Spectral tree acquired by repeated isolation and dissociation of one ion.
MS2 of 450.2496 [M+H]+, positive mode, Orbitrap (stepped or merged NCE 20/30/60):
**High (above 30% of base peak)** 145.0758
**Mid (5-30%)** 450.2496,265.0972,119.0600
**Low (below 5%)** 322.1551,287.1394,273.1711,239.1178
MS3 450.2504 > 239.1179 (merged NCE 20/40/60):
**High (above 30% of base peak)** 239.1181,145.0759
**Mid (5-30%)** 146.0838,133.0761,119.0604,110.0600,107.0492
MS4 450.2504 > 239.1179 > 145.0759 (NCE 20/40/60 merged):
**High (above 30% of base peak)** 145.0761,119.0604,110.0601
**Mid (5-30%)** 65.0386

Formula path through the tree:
C25H32N5O3+ -(C10H17N3O2)-> C15H15N2O+ -(C6H6O)-> C9H9N2+
Deduce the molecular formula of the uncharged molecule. C25H31N5O3
Compound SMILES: c1(C(=O)NCCCN2CCCC(C(N)=O)C2)ccccc1OCc1cn2cc(C)ccc2n1
